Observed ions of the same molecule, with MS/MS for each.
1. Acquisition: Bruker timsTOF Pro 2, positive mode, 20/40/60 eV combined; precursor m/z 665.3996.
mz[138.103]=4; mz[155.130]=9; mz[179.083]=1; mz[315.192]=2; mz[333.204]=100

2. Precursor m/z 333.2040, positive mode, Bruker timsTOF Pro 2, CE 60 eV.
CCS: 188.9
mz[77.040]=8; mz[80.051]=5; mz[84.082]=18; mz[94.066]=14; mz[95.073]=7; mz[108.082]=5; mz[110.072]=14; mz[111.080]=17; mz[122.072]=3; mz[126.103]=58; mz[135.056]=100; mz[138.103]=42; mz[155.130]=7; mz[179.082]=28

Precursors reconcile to 332.1962 from 665.3996 as [2M+H]+, 332.1967 from 333.2040 as [M+H]+.
FORMULA	C16H24N6O2
FRAGMENTS	from the [M+H]+ precursor, 179.082 C9H11N2O2+; 138.103 C7H12N3+; 135.056 C7H7N2O+; 126.103 C6H12N3+; 110.072 C5H8N3+
SMILES	CC1Cc2c(C(=O)NCc3nnc(C(C)C)n3C)n[nH]c2C(C)O1
